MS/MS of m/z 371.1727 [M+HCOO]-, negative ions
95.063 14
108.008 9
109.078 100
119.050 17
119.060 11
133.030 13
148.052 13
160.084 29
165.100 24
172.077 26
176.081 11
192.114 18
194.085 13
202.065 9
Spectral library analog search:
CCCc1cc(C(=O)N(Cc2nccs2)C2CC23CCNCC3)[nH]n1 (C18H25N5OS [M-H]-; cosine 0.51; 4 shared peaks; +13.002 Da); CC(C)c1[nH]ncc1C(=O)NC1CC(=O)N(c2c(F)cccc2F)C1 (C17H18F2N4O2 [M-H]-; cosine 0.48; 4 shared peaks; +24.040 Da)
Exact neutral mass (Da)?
326.1743
State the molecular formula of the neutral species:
C18H22N4O2
What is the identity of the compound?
rac-3-ethyl-1-methyl-N-[(2R,3S)-6-oxo-2-phenylpiperidin-3-yl]-1H-pyrazole-4-carboxamide
Propose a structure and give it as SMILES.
C1(c2ccccc2)NC(=O)CCC1NC(=O)c1cn(C)nc1CC
Instrument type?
Bruker timsTOF Pro 2
Which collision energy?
60 eV
Collision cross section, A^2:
190.8
